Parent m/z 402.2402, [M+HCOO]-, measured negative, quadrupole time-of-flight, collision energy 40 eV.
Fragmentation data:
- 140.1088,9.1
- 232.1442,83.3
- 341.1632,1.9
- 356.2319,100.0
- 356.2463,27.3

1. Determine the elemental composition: C21H31N3O2
2. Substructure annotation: amide; pyridine
3. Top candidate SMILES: O=C(CC1CCCCC1)NC1CCC(C(=O)NCc2ccccn2)CC1
